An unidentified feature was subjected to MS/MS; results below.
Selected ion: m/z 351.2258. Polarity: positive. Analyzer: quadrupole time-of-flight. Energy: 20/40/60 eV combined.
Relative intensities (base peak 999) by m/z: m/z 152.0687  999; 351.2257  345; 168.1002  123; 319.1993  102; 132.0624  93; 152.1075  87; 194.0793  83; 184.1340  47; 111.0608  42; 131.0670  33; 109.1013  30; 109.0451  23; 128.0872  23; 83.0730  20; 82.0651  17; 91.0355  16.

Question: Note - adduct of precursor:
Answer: [M+H]+
Question: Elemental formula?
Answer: C17H29F3N2O2
Question: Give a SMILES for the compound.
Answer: COCCC1(CNC(=O)N2CCC(C(F)(F)F)C2(C)C)CCCC1
Question: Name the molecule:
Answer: N-{[1-(2-methoxyethyl)cyclopentyl]methyl}-2,2-dimethyl-3-(trifluoromethyl)pyrrolidine-1-carboxamide
